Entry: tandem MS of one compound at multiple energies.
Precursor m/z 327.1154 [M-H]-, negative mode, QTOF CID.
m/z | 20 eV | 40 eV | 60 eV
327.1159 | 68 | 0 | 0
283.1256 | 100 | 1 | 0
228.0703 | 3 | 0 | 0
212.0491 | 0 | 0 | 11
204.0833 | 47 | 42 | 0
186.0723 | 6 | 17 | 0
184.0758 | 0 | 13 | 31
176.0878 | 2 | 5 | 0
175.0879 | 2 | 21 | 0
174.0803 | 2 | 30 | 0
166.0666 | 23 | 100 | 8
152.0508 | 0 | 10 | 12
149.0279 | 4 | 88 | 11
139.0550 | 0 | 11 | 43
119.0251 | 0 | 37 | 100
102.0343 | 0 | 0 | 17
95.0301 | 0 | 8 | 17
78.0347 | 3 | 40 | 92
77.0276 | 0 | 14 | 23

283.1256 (C17H16FN2O-) is most intense at low collision energy but is overtaken by 119.0251 (C6H3N2O-) at high collision energy.
1. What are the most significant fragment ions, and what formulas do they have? 283.1256 C17H16FN2O-; 204.0833 C12H11FNO-; 186.0723 C12H9FN-; 184.0758 C12H10NO-; 175.0879 C10H11N2O-; 174.0803 C10H10N2O-; 166.0666 C12H8N-; 149.0279 C8H4FNO-
2. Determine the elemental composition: C18H17FN2O3
3. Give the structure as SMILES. O=C(O)c1ccnc(C(=O)N(Cc2ccc(F)cc2)CC2CC2)c1
